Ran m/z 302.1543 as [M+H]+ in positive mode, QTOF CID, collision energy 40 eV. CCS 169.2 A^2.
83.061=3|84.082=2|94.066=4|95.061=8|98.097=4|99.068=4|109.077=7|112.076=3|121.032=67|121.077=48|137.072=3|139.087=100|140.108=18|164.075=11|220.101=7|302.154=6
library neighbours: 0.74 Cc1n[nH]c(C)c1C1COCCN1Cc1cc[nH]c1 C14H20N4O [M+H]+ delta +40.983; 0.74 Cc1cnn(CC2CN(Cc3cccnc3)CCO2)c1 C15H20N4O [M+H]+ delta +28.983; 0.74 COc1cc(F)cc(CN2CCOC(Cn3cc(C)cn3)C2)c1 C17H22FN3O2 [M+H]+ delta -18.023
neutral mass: 301.1460
formula: C13H23N3O3S
fragments: 220.101 C9H18NO3S+; 164.075 C6H14NO2S+; 140.108 C8H14NO+; 139.087 C7H11N2O+; 121.077 C7H9N2+; 121.032 C4H9O2S+; 109.077 C6H9N2+; 95.061 C5H7N2+
smiles: Cc1cnn(CC2CN(CCCS(C)(=O)=O)CCO2)c1
